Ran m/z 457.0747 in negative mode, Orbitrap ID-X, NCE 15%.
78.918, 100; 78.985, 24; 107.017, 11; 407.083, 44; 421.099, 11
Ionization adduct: [M+Cl]-
Neutral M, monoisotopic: 422.1067
So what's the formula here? C20H23ClN2O4S
Which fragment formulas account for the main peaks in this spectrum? 421.099 C20H22ClN2O4S-, 407.083 C19H20ClN2O4S-, 107.017 C3H7O2S-, 78.985 CH3O2S-
What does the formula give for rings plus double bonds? 10
SMILES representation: CCCS(=O)(=O)N1CCCc2cc(NC(=O)c3cc(Cl)ccc3OC)ccc21
